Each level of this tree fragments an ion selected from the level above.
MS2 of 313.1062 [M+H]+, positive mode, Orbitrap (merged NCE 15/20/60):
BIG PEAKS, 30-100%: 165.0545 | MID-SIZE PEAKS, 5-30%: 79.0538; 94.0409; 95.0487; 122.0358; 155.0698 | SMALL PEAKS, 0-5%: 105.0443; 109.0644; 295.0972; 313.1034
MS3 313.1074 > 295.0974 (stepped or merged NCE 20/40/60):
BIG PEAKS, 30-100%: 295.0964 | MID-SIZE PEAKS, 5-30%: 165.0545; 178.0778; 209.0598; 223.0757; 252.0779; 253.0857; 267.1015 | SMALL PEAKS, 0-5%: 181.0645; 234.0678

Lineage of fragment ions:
C18H17O5+ -(H2O)-> C18H15O4+
1. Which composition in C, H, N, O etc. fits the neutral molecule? C18H16O5
2. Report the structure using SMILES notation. COc1ccc(C(=O)CC2OC(=O)c3ccccc32)cc1OC
